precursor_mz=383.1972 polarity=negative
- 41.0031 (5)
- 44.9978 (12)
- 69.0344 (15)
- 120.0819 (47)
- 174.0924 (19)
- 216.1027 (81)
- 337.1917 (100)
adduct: [M+HCOO]-
formula: C21H26N2O2
neutral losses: CH2O2 (formic acid from the adduct) to 337.1917
name: N,N'-bis(3,4-dimethylphenyl)pentanediamide
smiles: Cc1ccc(NC(=O)CCCC(=O)Nc2ccc(C)c(C)c2)cc1C
instrument: Orbitrap ID-X, MSn scans merged into one pseudo-MS2
collision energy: merged NCE 15/20/40/60
